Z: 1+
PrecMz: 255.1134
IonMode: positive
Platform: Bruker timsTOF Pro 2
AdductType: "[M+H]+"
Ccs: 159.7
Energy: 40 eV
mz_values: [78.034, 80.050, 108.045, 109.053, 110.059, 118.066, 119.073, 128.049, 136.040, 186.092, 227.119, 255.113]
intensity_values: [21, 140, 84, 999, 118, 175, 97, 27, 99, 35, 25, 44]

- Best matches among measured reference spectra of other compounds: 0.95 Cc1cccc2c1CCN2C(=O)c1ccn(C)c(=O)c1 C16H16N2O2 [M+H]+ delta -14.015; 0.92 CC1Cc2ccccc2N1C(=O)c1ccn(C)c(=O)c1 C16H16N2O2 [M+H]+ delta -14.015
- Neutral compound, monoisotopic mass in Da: 254.1055
- Predicted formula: C15H14N2O2
- What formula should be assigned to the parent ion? C15H15N2O2+
- Write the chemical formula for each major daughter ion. 118.066 C8H8N+; 109.053 C6H7NO+; 80.050 C5H6N+
- Structure, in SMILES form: Cn1ccc(C(=O)N2CCc3ccccc32)cc1=O
